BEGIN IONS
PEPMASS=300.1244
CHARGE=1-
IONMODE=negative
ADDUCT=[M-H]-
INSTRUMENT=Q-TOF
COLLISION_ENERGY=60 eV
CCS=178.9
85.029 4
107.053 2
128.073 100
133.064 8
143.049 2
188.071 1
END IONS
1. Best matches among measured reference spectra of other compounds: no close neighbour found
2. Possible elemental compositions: C17H19NO4 (+0.9 ppm), C12H22F3NO2S (-2.2 ppm), C7H21Cl2N9 (+6.6 ppm), C8H24N5O3PS (-6.9 ppm); 32 CHNOPSFCl formulas within 10 ppm
3. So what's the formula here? C17H19NO4
4. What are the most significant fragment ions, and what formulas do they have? 128.073 C6H10NO2-; 85.029 C4H5O2-
5. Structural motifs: carboxylic acid, amide, benzene ring, pyrrolidine, furan
6. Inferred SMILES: C(=O)(O)C1(C)CCN(C(=O)Cc2coc3cc(C)ccc23)C1
